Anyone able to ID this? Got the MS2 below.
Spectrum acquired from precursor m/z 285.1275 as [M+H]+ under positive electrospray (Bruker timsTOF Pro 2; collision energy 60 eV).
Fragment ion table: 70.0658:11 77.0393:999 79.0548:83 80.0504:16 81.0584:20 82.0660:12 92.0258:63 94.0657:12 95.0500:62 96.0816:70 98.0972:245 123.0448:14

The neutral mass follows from [M+H]+ as 285.1275 - 1.0073 = 284.1202 Da.
Neutral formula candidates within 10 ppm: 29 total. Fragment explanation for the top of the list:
C11H14F2N6O +1.8 ppm, 99%
C8H15F3N6O2 -2.2 ppm, 99%
C13H20N2O3S +2.7 ppm, 100%
C9H19F2N4O2P -4.0 ppm, 99%
C11H17FN6S -6.1 ppm, 100%
No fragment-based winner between C13H20N2O3S and C11H17FN6S; C13H20N2O3S is assigned (+2.7 ppm, RDBE 5).
Product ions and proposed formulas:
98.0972 C6H12N+, loss of C7H9NO3S
96.0816 C6H10N+, loss of C7H11NO3S
95.0500 C6H7O+, loss of C7H14N2O2S
92.0258 C6H4O+, loss of C7H17N2O2S
79.0548 C6H7+, loss of C7H14N2O3S
77.0393 C6H5+, loss of C7H16N2O3S; phenyl
Compound: COc1ccccc1S(=O)(=O)NCCC1CCNC1; Formula: C13H20N2O3S
